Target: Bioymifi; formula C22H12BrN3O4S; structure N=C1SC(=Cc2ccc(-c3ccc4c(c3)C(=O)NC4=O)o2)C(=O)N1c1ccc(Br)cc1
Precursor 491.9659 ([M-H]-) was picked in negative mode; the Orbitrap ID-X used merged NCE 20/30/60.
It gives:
strong (>30%): 194.956 491.964
medium (5-30%): 57.975 78.918 268.007
